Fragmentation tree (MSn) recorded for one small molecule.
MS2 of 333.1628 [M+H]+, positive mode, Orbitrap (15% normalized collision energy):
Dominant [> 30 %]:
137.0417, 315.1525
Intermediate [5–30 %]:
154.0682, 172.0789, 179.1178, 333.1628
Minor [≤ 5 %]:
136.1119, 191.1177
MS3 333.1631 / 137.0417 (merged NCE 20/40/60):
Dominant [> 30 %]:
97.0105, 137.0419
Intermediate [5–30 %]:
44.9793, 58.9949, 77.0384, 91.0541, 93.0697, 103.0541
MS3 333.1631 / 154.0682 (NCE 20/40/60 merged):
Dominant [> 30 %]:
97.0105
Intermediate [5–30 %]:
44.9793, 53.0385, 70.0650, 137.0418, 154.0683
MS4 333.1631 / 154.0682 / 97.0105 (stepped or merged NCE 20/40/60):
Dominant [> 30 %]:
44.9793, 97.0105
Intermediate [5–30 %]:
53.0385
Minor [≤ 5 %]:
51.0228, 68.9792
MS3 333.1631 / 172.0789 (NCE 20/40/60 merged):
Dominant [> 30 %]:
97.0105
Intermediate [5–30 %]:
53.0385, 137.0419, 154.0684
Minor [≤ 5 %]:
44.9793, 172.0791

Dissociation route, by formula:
C18H25N2O2S+, minus C10H16N2O2 gives C8H9S+
C18H25N2O2S+, minus C10H13NO2 gives C8H12NS+, minus C3H7N gives C5H5S+
C18H25N2O2S+, minus C10H11NO gives C8H14NOS+
Q: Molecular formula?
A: C18H24N2O2S
Q: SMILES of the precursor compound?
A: c1cc(CC(C)(O)CNC(=O)NCCCc2ccccc2)cs1
